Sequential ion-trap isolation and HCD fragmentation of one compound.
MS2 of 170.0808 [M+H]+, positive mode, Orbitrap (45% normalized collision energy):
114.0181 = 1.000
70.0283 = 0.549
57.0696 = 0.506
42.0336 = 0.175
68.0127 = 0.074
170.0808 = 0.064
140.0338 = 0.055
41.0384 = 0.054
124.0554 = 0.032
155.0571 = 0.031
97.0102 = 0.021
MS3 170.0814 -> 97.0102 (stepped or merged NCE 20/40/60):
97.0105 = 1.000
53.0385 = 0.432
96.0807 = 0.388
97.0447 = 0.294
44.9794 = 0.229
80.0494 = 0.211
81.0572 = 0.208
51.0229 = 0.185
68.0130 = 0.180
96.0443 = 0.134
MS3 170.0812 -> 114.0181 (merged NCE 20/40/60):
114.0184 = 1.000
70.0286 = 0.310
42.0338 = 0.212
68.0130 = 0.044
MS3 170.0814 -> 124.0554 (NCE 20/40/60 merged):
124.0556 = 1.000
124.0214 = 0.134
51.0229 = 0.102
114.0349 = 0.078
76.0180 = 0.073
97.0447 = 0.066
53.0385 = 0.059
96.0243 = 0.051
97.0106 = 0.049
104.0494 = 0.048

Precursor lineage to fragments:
C8H12NO3+ -(C4H8)-> C4H4NO3+
1. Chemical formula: C8H11NO3
2. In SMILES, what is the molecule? CC(C)(C)c1ncc(C(=O)O)o1
